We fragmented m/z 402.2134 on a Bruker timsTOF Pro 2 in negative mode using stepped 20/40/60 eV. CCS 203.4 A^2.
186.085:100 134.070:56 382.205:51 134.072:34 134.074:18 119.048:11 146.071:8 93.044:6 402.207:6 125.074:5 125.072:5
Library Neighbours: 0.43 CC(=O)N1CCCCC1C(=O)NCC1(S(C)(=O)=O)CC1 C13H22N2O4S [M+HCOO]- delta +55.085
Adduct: [M-H]-
Candidate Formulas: C18H28F3N5O2 (+2.9 ppm), C15H29N7O6 (+6.8 ppm), C16H27F6N5 (+9.0 ppm), C18H26FN9O (-9.3 ppm); 64 CHNOPSFCl formulas within 10 ppm
Formula: C18H28F3N5O2
Groups: amide; urea; piperidine; pyrazole; trifluoromethyl
Smiles: Cc1nn(C)c(C)c1C(NC(=O)NC1CCN(C(=O)C(C)C)CC1)C(F)(F)F
